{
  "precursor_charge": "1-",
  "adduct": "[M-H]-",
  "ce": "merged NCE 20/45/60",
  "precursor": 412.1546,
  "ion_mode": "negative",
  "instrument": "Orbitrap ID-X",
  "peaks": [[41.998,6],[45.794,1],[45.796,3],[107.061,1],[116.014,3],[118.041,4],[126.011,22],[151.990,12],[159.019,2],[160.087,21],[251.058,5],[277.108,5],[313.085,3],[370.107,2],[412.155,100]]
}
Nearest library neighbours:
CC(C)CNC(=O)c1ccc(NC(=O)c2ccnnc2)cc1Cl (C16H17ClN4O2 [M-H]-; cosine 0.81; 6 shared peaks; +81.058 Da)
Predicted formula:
C21H24ClN5O2
What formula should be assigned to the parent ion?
C21H23ClN5O2-
Top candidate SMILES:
CC(C)CNC(=O)c1ccc(NC(=O)c2cnc3c(cnn3C(C)C)c2)cc1Cl
